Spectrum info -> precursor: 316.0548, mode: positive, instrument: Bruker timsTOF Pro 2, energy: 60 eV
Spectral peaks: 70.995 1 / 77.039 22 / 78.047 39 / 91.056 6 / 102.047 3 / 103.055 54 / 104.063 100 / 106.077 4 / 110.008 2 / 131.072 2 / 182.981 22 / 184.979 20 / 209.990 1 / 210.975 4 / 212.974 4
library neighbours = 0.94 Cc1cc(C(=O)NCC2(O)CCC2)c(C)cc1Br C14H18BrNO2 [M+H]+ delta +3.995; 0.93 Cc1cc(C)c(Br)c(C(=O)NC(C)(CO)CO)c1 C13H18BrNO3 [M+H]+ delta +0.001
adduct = [M+H]+
neutral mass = 315.0470
formula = C13H18BrNO3
fragments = 210.975 C9H8BrO+, 182.981 C8H8Br+, 106.077 C8H10+, 104.063 C8H8+, 103.055 C8H7+, 77.039 C6H5+
smiles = Cc1cc(C(=O)NC(C)(CO)CO)c(C)cc1Br
